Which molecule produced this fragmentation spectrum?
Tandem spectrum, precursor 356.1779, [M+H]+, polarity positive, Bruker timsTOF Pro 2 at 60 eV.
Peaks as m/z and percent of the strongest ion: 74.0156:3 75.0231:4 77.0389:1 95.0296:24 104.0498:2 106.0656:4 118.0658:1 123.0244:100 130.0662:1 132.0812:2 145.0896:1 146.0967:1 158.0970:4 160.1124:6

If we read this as [M+H]+, the neutral should be 356.1779 - 1.0073 = 355.1706 Da.
Mass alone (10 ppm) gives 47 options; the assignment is C20H22FN3O2, error +2.9 ppm, RDBE 11.
Product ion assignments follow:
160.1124 C11H14N+, loss of C9H9FN2O2
158.0970 C11H12N+, loss of C9H11FN2O2
123.0244 C7H4FO+, loss of C13H19N3O
106.0656 C7H8N+, loss of C13H15FN2O2
95.0296 C6H4F+, loss of C14H19N3O2
Fragment-to-structure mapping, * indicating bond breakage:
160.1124 *CC1CCN(c2ccccc2)C1
158.0970 *CC1CCN(c2ccccc2)C1
123.0244 *C(=O)c1ccccc1F
95.0296 *c1ccccc1F
Spectrum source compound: c1cccc(C(=O)NCC(=O)NCC2CCN(c3ccccc3)C2)c1F, C20H22FN3O2.
